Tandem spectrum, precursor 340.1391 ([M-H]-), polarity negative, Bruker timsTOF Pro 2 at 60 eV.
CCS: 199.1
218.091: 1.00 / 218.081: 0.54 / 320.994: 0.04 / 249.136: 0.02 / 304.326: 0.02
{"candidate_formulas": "C15H18F3N5O (+0.1 ppm), C12H28ClN5S2 (-3.2 ppm), C14H28FNO3S2 (-9.1 ppm); 45 CHNOPSFCl formulas within 10 ppm", "formula": "C15H18F3N5O", "smiles": "CCc1[nH]ncc1C(=O)N1CCC(c2ncc(C(F)(F)F)[nH]2)CC1"}
